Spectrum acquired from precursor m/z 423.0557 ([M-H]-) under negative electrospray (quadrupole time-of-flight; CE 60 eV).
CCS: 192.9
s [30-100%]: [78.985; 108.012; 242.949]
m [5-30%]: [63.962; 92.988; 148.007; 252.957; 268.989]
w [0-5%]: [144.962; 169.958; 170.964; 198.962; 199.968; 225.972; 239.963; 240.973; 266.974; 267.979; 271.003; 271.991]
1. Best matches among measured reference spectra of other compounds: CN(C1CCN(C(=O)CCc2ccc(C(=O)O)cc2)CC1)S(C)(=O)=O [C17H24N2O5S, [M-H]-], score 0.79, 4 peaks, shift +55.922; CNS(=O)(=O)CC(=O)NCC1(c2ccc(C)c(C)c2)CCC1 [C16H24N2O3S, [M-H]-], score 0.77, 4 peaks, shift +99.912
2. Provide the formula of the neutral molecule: C16H22Cl2N2O5S
3. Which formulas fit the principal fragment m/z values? 148.007 C4H6NO3S-, 144.962 C6H3Cl2-, 108.012 C2H6NO2S-, 78.985 CH3O2S-, 63.962 O2S-
4. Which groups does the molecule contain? ester, amide, sulfonamide, benzene ring, aryl chloride
5. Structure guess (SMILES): CCOC(=O)C(c1cc(Cl)cc(Cl)c1)N(CC)C(=O)CN(C)S(C)(=O)=O
